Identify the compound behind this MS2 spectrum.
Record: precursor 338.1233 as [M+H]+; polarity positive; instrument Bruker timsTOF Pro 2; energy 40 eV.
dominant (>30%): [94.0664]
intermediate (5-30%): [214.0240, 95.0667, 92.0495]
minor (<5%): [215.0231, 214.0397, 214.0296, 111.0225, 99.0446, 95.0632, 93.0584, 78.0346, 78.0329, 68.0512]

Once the [M+H]+ adduct is accounted for, M = 338.1233 - 1.0073 = 337.1160 Da.
formula_candidates=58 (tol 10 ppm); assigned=C15H14F3N5O; error=+2.9 ppm; rdbe=10
MS2 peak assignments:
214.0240 C8H3F3N3O+, loss of C7H12N2
92.0495 C6H6N+, loss of C9H9F3N4O
78.0329 C5H4N+, loss of C10H11F3N4O
68.0512 C4H6N+, loss of C11H9F3N4O
Identified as CN(Cc1cccn1C)C(=O)c1cc2nccc(C(F)(F)F)n2n1 (molecular formula C15H14F3N5O).
Similar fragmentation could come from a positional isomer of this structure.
